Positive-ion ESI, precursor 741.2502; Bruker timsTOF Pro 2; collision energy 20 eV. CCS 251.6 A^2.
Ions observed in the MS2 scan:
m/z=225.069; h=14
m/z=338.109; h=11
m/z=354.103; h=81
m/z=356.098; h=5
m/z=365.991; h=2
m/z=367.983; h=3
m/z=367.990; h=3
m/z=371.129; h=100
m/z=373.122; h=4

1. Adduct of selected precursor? [2M+H]+
2. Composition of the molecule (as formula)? C17H18N6O2S
3. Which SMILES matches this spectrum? NS(=O)(=O)c1ccc2c(c1)CC(C)N2Cc1nnnn1-c1ccccc1
